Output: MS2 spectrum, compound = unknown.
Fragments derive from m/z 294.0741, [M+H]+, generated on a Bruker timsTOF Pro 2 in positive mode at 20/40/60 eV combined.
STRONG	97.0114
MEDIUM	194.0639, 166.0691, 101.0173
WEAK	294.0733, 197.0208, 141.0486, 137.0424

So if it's [M+H]+, the molecule itself is 294.0741 - 1.0073 = 293.0668 Da.
Neutral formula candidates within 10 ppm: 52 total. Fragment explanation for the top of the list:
C10H16FN3O2S2 +0.1 ppm, 100%
C8H10F3N7S -0.8 ppm, 100%
C13H15N3OS2 +4.0 ppm, 100%
Product-ion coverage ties C13H15N3OS2 with C8H10F3N7S; formula assigned as C13H15N3OS2 (+4.0 ppm, RDBE 8).
Taking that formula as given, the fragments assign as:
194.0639 C10H12NOS+, loss of C3H4N2S
166.0691 C9H12NS+, loss of C4H4N2OS
137.0424 C8H9S+, loss of C5H7N3OS
101.0173 C3H5N2S+, loss of C10H11NOS
97.0114 C5H5S+, loss of C8H11N3OS
Annotation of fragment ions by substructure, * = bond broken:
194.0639 *C(=O)CN(Cc1ccsc1)C1CC1
166.0691 *CN(Cc1ccsc1)C1CC1
101.0173 *Nc1nccs1
97.0114 *Cc1ccsc1
Hence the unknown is O=C(CN(Cc1ccsc1)C1CC1)Nc1nccs1, corresponding to C13H15N3OS2.
Alternative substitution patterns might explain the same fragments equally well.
